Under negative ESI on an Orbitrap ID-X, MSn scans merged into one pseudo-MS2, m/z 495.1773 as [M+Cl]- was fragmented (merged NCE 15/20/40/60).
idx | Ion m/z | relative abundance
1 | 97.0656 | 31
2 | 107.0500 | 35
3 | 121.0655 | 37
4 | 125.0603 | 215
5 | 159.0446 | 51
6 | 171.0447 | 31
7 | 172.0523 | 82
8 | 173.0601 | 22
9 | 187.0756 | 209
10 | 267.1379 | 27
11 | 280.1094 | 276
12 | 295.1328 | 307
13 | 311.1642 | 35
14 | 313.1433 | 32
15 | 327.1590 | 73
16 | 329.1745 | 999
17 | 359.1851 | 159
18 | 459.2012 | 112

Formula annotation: C25H32O8
Neutral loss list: ClH (hydrogen chloride) to 459.2012
Tentative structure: C1(O)CC2(C)C(CCC2(O)C(=O)COC(=O)CCC(=O)O)C2CCC3=CC(=O)C=CC3(C)C12
Chemical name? Prednisolone hemisuccinate
